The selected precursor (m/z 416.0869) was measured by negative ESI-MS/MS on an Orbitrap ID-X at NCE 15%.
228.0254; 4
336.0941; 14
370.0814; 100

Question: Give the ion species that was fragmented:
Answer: [M+HCOO]-
Question: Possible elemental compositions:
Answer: C14H24ClFNO3PS (0.0 ppm), C12H12F3N9S (-0.4 ppm), C14H15F6N3S (-1.1 ppm), C16H13F4N3O3 (-1.6 ppm), C13H14F5N3O4 (-4.7 ppm); 66 CHNOPSFCl formulas within 5 ppm
Question: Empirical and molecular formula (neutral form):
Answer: C14H15F6N3S
Question: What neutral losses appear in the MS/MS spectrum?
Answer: CH2O2 (formic acid from the adduct) to 370.0814
Question: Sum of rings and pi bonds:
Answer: 6
Question: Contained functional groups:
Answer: secondary amine; aniline nitrogen; benzene ring; pyrrolidine; trifluoromethyl
Question: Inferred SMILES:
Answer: FC(F)(F)c1cc(NC(=S)NCC2CCCN2)cc(C(F)(F)F)c1
